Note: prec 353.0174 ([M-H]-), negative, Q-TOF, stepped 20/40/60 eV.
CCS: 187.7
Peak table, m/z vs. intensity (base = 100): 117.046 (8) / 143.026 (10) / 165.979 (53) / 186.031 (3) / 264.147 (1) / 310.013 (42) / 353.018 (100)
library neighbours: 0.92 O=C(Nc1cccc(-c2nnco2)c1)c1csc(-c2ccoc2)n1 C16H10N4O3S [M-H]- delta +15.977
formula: C16H10N4O2S2
fragments: 165.979 C7H4NS2-; 143.026 C8H3N2O-; 117.046 C7H5N2-
smiles: O=C(Nc1cccc(-c2nnco2)c1)c1csc(-c2cccs2)n1
